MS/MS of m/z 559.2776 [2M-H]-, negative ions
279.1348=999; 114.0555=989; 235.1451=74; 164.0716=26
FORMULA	C14H20N2O4
FRAGMENTS	279.1348 C14H19N2O4-; 235.1451 C13H19N2O2-; 114.0555 C5H8NO2-
GROUPS	carboxylic acid; amide; pyrrolidine
SMILES	c1(CC(=O)N2CCC(C(=O)O)C2)c(CC)noc1CC
INSTRUMENT	Bruker timsTOF Pro 2
COLLISION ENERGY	40 eV
CCS	234.9
